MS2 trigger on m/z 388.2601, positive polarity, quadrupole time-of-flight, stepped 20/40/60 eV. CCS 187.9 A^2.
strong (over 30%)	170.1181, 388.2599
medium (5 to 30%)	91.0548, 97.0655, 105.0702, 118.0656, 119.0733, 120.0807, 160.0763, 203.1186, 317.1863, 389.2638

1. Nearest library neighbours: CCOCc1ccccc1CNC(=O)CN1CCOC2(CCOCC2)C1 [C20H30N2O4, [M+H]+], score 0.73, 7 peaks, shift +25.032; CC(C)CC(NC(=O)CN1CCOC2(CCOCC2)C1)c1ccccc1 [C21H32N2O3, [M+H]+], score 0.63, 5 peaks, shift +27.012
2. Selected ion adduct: [M+H]+
3. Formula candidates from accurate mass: C22H33N3O3 (+1.6 ppm), C16H35F2N3O5 (-4.3 ppm), C15H30FN9O2 (+5.6 ppm), C11H33N9O6 (-6.6 ppm), C19H35ClFN5 (-9.5 ppm); 31 CHNOPSFCl formulas within 10 ppm
4. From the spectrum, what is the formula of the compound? C22H33N3O3
5. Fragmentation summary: 317.1863 C18H25N2O3+; 203.1186 C12H15N2O+; 170.1181 C9H16NO2+; 160.0763 C10H10NO+; 119.0733 C8H9N+; 118.0656 C8H8N+; 105.0702 C8H9+; 91.0548 C7H7+
6. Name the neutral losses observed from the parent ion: C4H9N (pyrrolidine) to 317.1863
7. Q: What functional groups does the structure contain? amide; tertiary amine; benzene ring; morpholine; pyrrolidine
8. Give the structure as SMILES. O=C(CN1CCOC2(CCOCC2)C1)NCc1ccc(CN2CCCC2)cc1
